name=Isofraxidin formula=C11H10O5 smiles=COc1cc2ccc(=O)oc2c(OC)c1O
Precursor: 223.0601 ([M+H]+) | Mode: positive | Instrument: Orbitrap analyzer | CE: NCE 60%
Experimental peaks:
78.046 <77>, 95.049 <19>, 105.034 <26>, 106.041 <35>, 107.049 <50>, 133.029 <24>, 134.036 <62>, 135.044 <14>, 162.031 <100>, 179.034 <22>, 190.026 <14>, 207.029 <24>
